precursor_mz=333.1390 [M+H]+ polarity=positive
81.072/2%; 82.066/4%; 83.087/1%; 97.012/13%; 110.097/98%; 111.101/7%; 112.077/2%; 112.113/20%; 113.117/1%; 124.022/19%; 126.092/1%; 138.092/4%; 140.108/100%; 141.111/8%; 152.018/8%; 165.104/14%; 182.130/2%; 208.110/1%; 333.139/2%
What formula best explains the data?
C16H20N4O2S
Rings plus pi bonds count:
9
Annotated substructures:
tertiary amine; piperidine; morpholine; thiazole
Library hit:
5-(4-cyclopropyl-1,3-thiazol-5-yl)-3-{octahydropyrido[2,1-c][1,4]oxazin-3-yl}-1,2,4-oxadiazole
Report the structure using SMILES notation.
c1nc(C2CC2)c(-c2nc(C3CN4CCCCC4CO3)no2)s1
Instrument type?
Bruker timsTOF Pro 2
Which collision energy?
40 eV
CCS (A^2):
187.1
